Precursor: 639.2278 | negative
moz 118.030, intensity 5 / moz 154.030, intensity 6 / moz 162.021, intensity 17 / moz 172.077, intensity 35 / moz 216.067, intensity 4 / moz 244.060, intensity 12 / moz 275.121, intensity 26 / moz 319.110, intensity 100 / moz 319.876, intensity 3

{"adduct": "[2M-H]-", "formula": "C16H17FN2O4", "smiles": "c1c(C(=O)O)ccc(F)c1NC(=O)Cc1c(CC)noc1CC", "instrument": "Bruker timsTOF Pro 2", "collision_energy": "40 eV", "ccs": "248.0"}
